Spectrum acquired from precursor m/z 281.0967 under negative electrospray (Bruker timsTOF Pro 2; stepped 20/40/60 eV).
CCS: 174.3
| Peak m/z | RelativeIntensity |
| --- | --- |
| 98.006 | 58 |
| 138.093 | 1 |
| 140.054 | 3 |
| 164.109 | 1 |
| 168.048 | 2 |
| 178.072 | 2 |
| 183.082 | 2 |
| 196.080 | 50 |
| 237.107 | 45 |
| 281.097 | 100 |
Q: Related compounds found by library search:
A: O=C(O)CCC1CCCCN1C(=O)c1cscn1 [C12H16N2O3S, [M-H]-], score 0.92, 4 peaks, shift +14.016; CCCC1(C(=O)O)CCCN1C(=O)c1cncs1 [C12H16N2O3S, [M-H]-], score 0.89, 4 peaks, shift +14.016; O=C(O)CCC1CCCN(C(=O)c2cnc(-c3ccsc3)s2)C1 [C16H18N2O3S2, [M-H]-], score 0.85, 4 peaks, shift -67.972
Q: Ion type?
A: [M-H]-
Q: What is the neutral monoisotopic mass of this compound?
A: 282.1038
Q: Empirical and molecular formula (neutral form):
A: C13H18N2O3S
Q: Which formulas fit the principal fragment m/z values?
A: 237.107 C12H17N2OS-; 98.006 C4H4NS-
Q: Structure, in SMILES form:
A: Cc1nscc1C(=O)N1CCCCC1CCC(=O)O
